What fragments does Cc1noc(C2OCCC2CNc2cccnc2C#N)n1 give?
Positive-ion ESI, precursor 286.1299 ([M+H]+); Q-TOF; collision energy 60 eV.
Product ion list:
[76.020,0.04] [C5H2N+]
[78.035,0.62] [C5H4N+]
[79.043,0.03] [C5H5N+]
[92.037,0.04] [C5H4N2+]
[97.028,0.02]
[103.030,0.14] [C6H3N2+]
[105.045,1.00] [C6H5N2+]
[120.056,0.05] [C6H6N3+]
[132.056,0.33] [C7H6N3+]
Collision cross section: 167.5
